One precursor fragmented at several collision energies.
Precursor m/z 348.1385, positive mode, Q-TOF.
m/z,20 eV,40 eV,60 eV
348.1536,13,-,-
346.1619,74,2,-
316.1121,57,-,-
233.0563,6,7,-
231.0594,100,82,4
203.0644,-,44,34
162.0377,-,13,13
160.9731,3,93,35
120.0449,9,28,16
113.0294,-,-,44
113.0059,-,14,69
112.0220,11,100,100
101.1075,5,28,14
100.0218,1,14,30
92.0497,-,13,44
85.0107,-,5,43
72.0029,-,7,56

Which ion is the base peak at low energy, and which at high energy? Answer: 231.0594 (C12H11N2OS+) and 112.0220 (C5H6NS+), respectively.
Q: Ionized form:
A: [M+H]+
Q: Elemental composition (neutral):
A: C17H21N3O3S
Q: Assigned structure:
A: C1C(OC)OCCN1C(=O)c1cccc(NCc2nc(C)cs2)c1
